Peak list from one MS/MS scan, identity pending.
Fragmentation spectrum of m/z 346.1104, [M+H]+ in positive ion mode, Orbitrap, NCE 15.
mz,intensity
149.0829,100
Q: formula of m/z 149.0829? C9H11NO+
Composition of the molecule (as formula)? C18H19NO4S
Degree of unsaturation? 10
Notes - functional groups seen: aniline nitrogen; sulfonamide; benzene ring
Identify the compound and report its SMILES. c1cc(S(=O)(=O)Nc2cccc3c2OCCC3)cc2c1OCCC2
